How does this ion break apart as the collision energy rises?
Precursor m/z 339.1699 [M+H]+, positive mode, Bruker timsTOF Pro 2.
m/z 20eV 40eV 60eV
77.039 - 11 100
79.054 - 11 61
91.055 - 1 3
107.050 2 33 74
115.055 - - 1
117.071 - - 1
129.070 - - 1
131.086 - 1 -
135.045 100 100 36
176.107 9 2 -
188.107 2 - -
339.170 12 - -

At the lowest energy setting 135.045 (C8H7O2+) is the base peak; at the highest, 77.039 (C6H5+) is.
Question: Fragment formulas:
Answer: 135.045 C8H7O2+, 107.050 C7H7O+, 79.054 C6H7+, 77.039 C6H5+
Question: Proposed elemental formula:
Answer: C20H22N2O3
Question: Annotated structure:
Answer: Cc1c(O)cccc1C(=O)NCC1CC(=O)N(C)C1c1ccccc1
